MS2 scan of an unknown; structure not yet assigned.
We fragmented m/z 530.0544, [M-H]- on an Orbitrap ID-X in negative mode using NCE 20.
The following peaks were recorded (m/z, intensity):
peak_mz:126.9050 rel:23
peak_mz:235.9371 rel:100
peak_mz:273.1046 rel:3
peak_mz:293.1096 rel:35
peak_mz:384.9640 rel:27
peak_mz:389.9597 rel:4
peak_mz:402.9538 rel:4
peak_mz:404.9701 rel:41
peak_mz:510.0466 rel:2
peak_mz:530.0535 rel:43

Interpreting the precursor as [M-H]- gives M = 530.0544 + 1.0073, i.e. 531.0617 Da.
Allowing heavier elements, C21H21F3IN3O2 fits at -2.6 ppm (RDBE 11).
Product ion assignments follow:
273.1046 C15H14FN2O2-, loss of C6H6F2IN
235.9371 C6H4FIN-, loss of C15H16F2N2O2
126.9050 I-, loss of C21H20F3N3O2; iodide
Portions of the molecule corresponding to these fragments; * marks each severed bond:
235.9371 *Nc1ccc(I)cc1F
The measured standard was Cobimetinib (C21H21F3IN3O2), SMILES O=C(c1ccc(F)c(F)c1Nc1ccc(I)cc1F)N1CC(O)(C2CCCCN2)C1.
